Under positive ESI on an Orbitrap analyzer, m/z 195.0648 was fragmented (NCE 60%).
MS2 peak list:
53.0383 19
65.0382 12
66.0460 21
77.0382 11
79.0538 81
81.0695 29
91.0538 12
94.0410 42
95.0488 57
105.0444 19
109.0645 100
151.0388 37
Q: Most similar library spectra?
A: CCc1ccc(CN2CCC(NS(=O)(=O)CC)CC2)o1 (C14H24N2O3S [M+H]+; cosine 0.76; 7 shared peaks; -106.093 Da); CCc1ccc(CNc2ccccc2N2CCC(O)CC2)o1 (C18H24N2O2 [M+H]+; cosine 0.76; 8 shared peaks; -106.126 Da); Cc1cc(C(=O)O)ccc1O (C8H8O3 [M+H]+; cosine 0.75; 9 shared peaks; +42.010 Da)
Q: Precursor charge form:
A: [M+H]+
Q: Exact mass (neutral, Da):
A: 194.0579
Q: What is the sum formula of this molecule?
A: C10H10O4
Q: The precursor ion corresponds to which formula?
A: C10H11O4+
Q: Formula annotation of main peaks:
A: 151.0388 C8H7O3+; 109.0645 C7H9O+; 95.0488 C6H7O+; 94.0410 C6H6O+; 79.0538 C6H7+
Q: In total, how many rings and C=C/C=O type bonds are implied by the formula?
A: 6
Q: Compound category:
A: Organoheterocyclic compounds > Isocoumarans
Q: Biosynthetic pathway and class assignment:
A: Polyketides / Cyclic polyketides
Q: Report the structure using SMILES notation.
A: c1c(OC)cc2c(c1OC)C(=O)OC2
Q: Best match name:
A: 5,7-Dimethoxyphthalide
Q: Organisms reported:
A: Helichrysum italicum
